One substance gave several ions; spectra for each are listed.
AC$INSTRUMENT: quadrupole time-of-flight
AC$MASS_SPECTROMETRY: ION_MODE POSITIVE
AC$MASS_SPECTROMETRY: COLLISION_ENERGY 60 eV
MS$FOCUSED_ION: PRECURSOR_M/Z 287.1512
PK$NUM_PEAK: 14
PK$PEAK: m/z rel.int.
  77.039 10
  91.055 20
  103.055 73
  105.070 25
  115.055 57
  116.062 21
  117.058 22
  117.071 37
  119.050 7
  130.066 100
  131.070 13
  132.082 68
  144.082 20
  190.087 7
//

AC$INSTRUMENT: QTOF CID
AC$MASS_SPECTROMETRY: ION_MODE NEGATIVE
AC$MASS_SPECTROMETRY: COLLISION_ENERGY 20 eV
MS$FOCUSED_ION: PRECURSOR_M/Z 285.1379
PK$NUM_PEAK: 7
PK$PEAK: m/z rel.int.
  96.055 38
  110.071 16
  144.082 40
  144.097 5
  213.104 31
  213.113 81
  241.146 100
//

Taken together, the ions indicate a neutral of 286.1439 from 287.1512 as [M+H]+, 286.1452 from 285.1379 as [M-H]-.
Q: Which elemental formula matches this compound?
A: C15H18N4O2
Q: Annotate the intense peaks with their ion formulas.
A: from the [M-H]- precursor, 241.146 C14H17N4-, 213.113 C12H13N4-, 144.082 C10H10N-, 96.055 C4H6N3-
Q: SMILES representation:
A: c1cccc2c1C(C(=O)O)CN(Cc1ncnn1CC)C2
